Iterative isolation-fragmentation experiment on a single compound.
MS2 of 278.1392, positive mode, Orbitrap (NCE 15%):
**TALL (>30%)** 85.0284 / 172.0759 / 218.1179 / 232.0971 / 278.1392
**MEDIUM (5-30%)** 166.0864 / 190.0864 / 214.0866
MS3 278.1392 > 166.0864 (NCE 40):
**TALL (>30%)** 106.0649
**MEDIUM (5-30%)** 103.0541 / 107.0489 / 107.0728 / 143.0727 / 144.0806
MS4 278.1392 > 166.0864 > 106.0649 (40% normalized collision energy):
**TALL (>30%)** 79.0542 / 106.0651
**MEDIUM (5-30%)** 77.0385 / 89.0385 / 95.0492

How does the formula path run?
C15H20NO4+ -(C6H8O2)-> C9H12NO2+ -(C2H4O2)-> C7H8N+
1. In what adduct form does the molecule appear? [M+H]+
2. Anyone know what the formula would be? C15H19NO4
3. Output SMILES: CCOC1CC1C(=O)Nc1ccc(CCC(=O)O)cc1
